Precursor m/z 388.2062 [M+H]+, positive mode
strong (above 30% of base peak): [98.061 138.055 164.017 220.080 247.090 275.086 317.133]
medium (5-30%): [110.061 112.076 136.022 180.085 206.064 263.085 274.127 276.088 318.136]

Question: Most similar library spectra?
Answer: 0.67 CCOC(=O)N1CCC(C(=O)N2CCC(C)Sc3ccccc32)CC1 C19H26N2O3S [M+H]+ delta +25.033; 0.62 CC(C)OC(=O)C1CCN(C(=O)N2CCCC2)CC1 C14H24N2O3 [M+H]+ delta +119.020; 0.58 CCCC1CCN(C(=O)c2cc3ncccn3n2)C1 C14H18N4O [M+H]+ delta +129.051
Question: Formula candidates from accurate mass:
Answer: C16H32F3N3S2 (-0.1 ppm), C16H24F3N7O (-1.3 ppm), C21H29N3O2S (+2.3 ppm), C13H28ClF2N7O2 (+7.3 ppm); 69 CHNOPSFCl formulas within 10 ppm
Question: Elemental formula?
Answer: C21H29N3O2S
Question: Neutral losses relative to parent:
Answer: C4H9N (pyrrolidine) to 317.133
Question: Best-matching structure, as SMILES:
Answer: CC1CCN(C(=O)C2CCN(C(=O)N3CCCC3)CC2)c2ccccc2S1
Question: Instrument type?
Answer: Bruker timsTOF Pro 2
Question: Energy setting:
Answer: 40 eV
Question: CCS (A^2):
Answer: 191.1
